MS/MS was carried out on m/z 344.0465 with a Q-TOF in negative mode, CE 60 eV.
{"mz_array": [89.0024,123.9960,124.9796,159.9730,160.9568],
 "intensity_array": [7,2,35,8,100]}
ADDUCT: [M-H]-
CANDIDATE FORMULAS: C14H17ClFN3S2 (+0.4 ppm), C15H17Cl2NO4 (+0.9 ppm), C12H18Cl2FNO5 (-2.4 ppm); 105 CHNOPSFCl formulas within 10 ppm
FORMULA: C15H17Cl2NO4
GROUPS: carboxylic acid, amide, benzene ring, aryl chloride
NAME: (1RS,2SR)-2-[(2S)-2-(2,4-dichlorophenoxy)propanamido]cyclopentane-1-carboxylic acid
SMILES: OC(=O)C1CCCC1NC(=O)C(C)Oc1ccc(Cl)cc1Cl
